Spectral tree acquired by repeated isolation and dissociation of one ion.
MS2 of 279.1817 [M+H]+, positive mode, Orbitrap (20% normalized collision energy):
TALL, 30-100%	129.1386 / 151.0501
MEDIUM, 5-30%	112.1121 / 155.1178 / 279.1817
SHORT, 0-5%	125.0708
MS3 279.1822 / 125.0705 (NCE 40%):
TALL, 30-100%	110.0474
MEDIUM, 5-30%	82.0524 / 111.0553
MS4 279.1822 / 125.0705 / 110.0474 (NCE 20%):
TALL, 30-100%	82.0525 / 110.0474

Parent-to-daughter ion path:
C14H23N4O2+, minus C8H14N2O gives C6H9N2O+, minus CH3 gives C5H6N2O+
Question: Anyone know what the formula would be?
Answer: C14H22N4O2
Question: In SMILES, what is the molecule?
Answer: COc1ccc(NC(=O)NCC2CCN(C)CC2)cn1
